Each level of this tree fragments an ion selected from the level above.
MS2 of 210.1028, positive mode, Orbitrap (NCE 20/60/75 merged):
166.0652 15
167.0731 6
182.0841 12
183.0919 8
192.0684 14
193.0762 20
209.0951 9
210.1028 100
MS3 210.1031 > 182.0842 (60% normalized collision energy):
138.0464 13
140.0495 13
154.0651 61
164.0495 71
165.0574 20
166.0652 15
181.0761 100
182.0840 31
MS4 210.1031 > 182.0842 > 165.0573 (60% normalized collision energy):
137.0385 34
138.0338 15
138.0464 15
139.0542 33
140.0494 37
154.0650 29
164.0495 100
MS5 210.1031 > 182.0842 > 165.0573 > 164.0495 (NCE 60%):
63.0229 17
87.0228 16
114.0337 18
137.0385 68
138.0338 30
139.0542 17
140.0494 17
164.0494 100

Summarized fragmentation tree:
C13H12N3+ -(CH2N)-> C12H10N2+ -(H3N)-> C12H7N+ -(H)-> C12H6N+
{"adduct": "[M+H]+", "formula": "C13H11N3", "class": "Quinolines and derivatives / Benzoquinolines", "smiles": "Nc1ccc2cc3ccc(N)cc3nc2c1", "name": "Proflavine"}
